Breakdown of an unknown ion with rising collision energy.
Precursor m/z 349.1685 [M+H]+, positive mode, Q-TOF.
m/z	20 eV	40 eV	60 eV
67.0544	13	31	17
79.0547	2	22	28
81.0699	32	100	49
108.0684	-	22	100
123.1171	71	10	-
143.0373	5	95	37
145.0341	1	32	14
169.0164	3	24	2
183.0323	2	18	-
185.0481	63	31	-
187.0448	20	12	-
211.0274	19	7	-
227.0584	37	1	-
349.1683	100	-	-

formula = C19H25ClN2O2
smiles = C1(C(CC(=O)Nc2ccc(Cl)c(NC(C)=O)c2)C2CCC2)CCC1
